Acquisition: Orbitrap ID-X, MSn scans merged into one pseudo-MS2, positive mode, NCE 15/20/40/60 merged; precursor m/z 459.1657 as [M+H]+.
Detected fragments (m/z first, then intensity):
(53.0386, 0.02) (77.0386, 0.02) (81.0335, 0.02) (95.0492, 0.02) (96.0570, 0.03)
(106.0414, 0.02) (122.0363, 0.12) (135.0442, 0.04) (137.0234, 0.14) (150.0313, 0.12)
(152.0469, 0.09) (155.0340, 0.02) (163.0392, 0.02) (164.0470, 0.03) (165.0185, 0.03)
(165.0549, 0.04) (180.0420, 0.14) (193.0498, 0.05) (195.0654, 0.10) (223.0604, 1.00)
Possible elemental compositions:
C14H26F3N8O2PS (-1.1 ppm), C24H26O9 (+1.6 ppm), C21H18N10O3 (+4.6 ppm), C16H31Cl2F3N2O5 (+4.8 ppm); 143 CHNOPSFCl formulas within 5 ppm
Give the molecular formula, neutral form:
C24H26O9
Assign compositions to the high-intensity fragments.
223.0604 C11H11O5+; 180.0420 C9H8O4+; 137.0234 C7H5O3+
Which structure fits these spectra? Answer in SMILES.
O(C)c1cc(OC)c(C(=O)c2c(OC)cc3c(c2O)C2CCCC(C)(O3)O2)c(C(=O)OC)c1
